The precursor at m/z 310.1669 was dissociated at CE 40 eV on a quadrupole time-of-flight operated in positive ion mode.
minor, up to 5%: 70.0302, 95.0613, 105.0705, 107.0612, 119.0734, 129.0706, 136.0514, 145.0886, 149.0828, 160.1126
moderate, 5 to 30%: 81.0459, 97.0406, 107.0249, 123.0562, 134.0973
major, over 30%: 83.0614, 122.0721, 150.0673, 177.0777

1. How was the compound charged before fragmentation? [M+H]+
2. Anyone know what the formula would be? C17H19N5O
3. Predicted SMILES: Cc1noc2ncnc(N3CCN(C)CC3c3ccccc3)c12
